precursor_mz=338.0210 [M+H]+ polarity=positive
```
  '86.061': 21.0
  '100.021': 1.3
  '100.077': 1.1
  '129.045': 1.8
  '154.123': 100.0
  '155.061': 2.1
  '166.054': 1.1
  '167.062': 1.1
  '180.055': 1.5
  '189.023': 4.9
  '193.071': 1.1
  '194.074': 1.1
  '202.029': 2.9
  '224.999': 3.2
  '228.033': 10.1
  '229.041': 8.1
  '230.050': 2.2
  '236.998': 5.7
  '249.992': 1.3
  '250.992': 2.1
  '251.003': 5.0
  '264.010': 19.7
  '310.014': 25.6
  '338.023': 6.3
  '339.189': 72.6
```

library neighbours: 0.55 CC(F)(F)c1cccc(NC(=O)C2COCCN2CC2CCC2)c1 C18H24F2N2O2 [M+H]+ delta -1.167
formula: C13H9Cl2N5O2
smiles: O=C(O)Cn1cc(C=C(Cl)c2nc3cc(Cl)ccc3[nH]2)nn1
name: 2-{4-[2-chloro-2-(5-chloro-1H-1,3-benzodiazol-2-yl)ethenyl]-1H-1,2,3-triazol-1-yl}acetic acid
instrument: Bruker timsTOF Pro 2
collision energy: 20/40/60 eV combined
ccs: 250.4
